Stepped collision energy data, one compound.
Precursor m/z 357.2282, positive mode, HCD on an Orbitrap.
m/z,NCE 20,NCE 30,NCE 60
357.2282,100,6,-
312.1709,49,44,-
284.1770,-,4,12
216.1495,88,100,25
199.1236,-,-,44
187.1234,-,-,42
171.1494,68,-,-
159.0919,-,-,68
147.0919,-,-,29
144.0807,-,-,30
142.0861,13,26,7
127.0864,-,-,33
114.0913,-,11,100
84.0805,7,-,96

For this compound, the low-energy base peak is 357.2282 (C20H29N4O2+) and the high-energy base peak is 114.0913 (C6H12NO+).
1. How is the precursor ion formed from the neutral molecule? [M+H]+
2. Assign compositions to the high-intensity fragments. 312.1709 C18H22N3O2+; 284.1770 C17H22N3O+; 216.1495 C13H18N3+; 199.1236 C13H15N2+; 187.1234 C12H15N2+; 171.1494 C9H19N2O+; 159.0919 C10H11N2+; 147.0919 C9H11N2+
3. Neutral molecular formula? C20H28N4O2
4. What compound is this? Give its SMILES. CCNC(=O)CCCC(=O)N1CCCC(c2nc3ccc(C)cc3[nH]2)C1
